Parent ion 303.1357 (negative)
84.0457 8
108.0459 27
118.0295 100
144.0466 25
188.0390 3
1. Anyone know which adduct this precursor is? [M-H]-
2. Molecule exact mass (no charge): 304.1423
3. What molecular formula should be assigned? C16H20N2O4
4. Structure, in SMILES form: C(C(=O)N1CC(O)C(C)(C)C1)C1Oc2ccccc2NC1=O
5. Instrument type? Bruker timsTOF Pro 2
6. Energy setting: 40 eV
